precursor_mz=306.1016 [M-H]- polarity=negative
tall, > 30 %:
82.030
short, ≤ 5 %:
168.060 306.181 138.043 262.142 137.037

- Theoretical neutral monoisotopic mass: 307.1088
- Provide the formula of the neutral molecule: C15H18ClN3O2
- Ion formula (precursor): C15H17ClN3O2-
- Annotate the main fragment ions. 168.060 C9H11ClN-, 82.030 C4H4NO-
- What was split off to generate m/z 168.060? C6H6N2O2
- Moieties: amide; tertiary amine; benzene ring; aryl chloride
- 2D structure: Cc1cc(CNC(=O)C(c2ccc(Cl)cc2)N(C)C)no1
- Instrument: Bruker timsTOF Pro 2
- CE: 20 eV
- CCS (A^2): 173.6
